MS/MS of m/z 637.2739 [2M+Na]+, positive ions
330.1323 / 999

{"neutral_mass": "307.1420", "formula": "C16H21NO5", "rdbe": "7", "instrument": "Bruker timsTOF Pro 2", "collision_energy": "20 eV", "ccs": "228.3"}
